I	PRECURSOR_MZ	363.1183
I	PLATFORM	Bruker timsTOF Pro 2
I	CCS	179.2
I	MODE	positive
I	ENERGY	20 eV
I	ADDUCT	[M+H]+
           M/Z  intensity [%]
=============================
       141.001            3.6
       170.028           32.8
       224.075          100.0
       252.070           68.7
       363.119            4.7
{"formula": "C18H19FN2O3S", "smiles": "O=C(Nc1ccccc1F)C1CCN(S(=O)(=O)c2ccccc2)CC1"}
